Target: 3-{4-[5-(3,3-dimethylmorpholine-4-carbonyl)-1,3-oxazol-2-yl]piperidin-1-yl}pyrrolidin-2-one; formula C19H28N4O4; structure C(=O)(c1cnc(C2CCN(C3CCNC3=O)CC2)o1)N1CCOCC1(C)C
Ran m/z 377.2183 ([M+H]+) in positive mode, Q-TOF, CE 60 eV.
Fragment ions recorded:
**Dominant (above 30% of base peak)** 110.0968 [C7H12N+] 122.0962 [C8H12N+] 191.0826 [C10H11N2O2+] 248.1403 [C13H18N3O2+] 320.1975 [C17H26N3O3+]
**Intermediate (5-30%)** 82.0652 [C5H8N+] 94.0654 [C6H8N+] 96.0811 [C6H10N+] 106.0660 [C7H8N+] 108.0811 [C7H10N+] 120.0810 [C8H10N+] 121.0764 [C7H9N2+] 148.0397 [C8H6NO2+] 149.1080 [C9H13N2+] 165.1029 [C9H13N2O+] 177.1031 [C10H13N2O+] 192.1264 [C11H16N2O+] 205.0979 [C11H13N2O2+] 234.1238 [C12H16N3O2+] 264.1355 [C13H18N3O3+]
